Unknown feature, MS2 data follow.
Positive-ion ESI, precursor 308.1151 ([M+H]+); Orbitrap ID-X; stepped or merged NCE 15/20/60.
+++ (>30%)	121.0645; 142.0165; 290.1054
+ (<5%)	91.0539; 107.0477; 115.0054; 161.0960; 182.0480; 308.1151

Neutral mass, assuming [M+H]+: 308.1151 - 1.0073 = 307.1078 Da.
Of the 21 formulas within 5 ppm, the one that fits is C15H18ClN3O2 (-3.0 ppm, RDBE 8).
Working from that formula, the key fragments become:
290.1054 C15H17ClN3O+, loss of water (H2O)
182.0480 C8H9ClN3+, loss of C7H10O2
142.0165 C5H5ClN3+, loss of C10H14O2
121.0645 C8H9O+, loss of C7H10ClN3O; methoxybenzyl
91.0539 C7H7+, loss of C8H12ClN3O2; benzyl/tropylium
Suggested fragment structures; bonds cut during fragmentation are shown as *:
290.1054 *C(C)(CNc1ncc(Cl)cn1)Cc1ccc(OC)cc1
182.0480 *CC(*)(C)CNc1ncc(Cl)cn1
142.0165 *CNc1ncc(Cl)cn1
121.0645 *Cc1ccc(OC)cc1
In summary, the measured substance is COc1ccc(CC(C)(O)CNc2ncc(Cl)cn2)cc1, of composition C15H18ClN3O2.
